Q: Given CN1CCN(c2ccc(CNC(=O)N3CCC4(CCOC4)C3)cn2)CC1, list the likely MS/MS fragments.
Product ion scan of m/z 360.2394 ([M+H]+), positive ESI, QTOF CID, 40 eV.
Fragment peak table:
major (> 30 %) at m/z 176.082 [C9H10N3O+].
moderate (5–30 %) at m/z 121.077 [C7H9N2+] / 133.077 [C8H9N2+] / 190.134 [C11H16N3+] / 202.098 [C11H12N3O+] / 233.141 [C12H17N4O+] / 303.182 [C16H23N4O2+].
minor (≤ 5 %) at m/z 147.092 [C9H11N2+] / 178.135 [C10H16N3+].
CCS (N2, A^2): 198.6
